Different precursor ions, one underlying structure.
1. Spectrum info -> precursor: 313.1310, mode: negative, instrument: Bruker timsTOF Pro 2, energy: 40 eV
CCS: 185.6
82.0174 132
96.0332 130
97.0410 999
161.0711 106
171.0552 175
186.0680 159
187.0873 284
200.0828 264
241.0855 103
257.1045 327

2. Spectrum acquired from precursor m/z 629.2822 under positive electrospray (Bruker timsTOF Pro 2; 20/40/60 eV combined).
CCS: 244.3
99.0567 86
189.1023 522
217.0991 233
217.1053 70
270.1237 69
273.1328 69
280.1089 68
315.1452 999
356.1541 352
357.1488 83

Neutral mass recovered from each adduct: 314.1383 from 313.1310 as [M-H]-, 314.1375 from 629.2822 as [2M+H]+.
Based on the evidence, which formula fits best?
C16H18N4O3
Which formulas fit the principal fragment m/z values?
from the [M-H]- precursor, 257.1045 C13H13N4O2-, 200.0828 C11H10N3O-, 187.0873 C11H11N2O-, 171.0552 C10H7N2O-, 97.0410 C4H5N2O-
SMILES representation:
Cc1cc(NC(=O)C(C)Nc2ccc3c(c2)NC(=O)CC3)no1
